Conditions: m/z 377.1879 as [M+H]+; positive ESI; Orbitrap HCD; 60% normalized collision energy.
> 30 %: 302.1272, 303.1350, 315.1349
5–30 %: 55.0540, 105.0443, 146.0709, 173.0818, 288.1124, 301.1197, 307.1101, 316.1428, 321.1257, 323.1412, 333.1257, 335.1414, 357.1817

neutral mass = 376.1812
precursor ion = C21H22FN6+
fragments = 315.1349 C18H15N6+; 307.1101 C16H12FN6+; 303.1350 C17H15N6+; 302.1272 C17H14N6+; 301.1197 C17H13N6+; 173.0818 C9H9N4+; 146.0709 C8H8N3+; 55.0540 C4H7+
formula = C21H21FN6
rdbe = 14
groups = aniline nitrogen, benzene ring, pyridine, imidazole, aryl fluoride
smiles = Cc1c(F)c(Nc2ccc(-c3cn(C)cn3)cn2)cc2c1ncn2CC1CC1
